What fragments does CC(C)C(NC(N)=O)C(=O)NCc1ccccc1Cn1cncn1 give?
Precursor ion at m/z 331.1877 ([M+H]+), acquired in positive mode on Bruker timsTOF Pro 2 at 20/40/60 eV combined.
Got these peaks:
120.081 100 C8H10N+
288.183 45 C15H22N5O+
219.150 42 C13H19N2O+
189.114 35 C10H13N4+
72.081 31 C4H10N+
174.128 29 C12H16N+
172.087 22 C10H10N3+
93.070 22 C7H9+
